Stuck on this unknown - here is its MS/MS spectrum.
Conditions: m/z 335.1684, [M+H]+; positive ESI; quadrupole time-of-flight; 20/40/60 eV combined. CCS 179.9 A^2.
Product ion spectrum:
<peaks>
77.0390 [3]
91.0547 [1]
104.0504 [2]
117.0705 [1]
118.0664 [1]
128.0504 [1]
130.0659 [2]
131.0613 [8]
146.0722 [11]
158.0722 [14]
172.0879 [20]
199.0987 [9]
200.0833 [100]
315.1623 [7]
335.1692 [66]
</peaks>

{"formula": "C17H20F2N4O", "smiles": "c1(CCC(=O)NCC2CCC(F)(F)C2)nncn1-c1ccccc1"}
